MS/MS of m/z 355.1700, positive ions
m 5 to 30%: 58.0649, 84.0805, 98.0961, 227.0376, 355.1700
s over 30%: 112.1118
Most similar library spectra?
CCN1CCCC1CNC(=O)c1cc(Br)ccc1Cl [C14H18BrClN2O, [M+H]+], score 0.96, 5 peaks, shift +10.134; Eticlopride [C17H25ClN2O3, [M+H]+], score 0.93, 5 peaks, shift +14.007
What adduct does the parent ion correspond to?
[M+H]+
Monoisotopic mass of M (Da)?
354.1613
Determine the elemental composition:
C17H26N2O4S
What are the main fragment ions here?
227.0376 C10H11O4S+; 112.1118 C7H14N+; 58.0649 C3H8N+
What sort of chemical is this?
Benzenoids > Benzene and substituted derivatives > Benzenesulfonyl compounds
Elucidated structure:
O=S(=O)(CC)c1ccc(OC)c(C(=O)NCC2CCCN2CC)c1
Which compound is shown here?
Sultopride
MS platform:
Orbitrap ID-X
CE:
45% (normalized)
